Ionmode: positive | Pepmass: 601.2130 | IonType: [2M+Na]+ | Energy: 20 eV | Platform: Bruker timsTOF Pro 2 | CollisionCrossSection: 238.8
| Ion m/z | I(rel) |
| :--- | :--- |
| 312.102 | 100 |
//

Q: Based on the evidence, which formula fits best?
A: C16H16FNO3
